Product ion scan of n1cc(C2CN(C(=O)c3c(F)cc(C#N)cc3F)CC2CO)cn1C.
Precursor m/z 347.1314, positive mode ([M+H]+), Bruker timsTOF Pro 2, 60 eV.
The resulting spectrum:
77.0393 | 2.1
88.0188 | 8.6
94.0654 | 2.2
95.0608 | 8.7
111.0048 | 2.1
138.0154 | 17.2
166.0121 | 100.0
